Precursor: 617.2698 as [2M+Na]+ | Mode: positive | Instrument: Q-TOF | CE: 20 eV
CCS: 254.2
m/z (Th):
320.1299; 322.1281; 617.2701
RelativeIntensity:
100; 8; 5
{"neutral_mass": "297.1399", "formula": "C15H23NO3S", "rdbe": "5"}
